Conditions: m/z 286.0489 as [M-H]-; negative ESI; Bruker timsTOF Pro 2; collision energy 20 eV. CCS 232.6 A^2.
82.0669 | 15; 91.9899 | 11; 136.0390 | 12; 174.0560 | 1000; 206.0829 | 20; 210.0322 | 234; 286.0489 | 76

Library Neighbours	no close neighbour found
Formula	C12H14ClNO5
Smiles	c1cc(C(=O)N2CCCC2(COC)C(=O)O)oc1Cl
